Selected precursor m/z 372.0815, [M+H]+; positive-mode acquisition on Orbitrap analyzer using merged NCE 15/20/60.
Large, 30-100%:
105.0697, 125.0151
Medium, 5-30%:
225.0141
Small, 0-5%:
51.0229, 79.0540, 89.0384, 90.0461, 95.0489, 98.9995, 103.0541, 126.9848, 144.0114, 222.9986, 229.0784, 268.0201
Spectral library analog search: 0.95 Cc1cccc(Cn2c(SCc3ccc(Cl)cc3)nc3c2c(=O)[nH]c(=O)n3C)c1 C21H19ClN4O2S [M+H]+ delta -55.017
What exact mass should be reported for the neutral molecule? 371.0747
Which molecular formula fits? C20H18ClNO2S
Major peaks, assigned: 268.0201 C12H11ClNO2S+; 225.0141 C11H10ClOS+; 125.0151 C7H6Cl+; 105.0697 C8H9+; 79.0540 C6H7+
Annotated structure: c1cc(COc2ccsc2C(=O)NC(C)c2ccccc2)ccc1Cl
